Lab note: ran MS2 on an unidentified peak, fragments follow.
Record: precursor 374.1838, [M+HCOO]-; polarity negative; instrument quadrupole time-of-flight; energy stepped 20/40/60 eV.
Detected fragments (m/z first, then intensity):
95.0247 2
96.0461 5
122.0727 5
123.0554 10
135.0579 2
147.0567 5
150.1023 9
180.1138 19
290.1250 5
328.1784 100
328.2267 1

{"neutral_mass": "329.1852", "precursor_ion": "C18H24N5O4-", "fragments": "328.1784 C17H22N5O2-, 180.1138 C9H14N3O-, 123.0554 C6H7N2O-", "neutral_losses": "CH2O2 (formic acid from the adduct) to 328.1784", "formula": "C17H23N5O2", "smiles": "CCn1cc(C2CN(C(=O)NCc3cncc(C)c3)CCO2)cn1"}
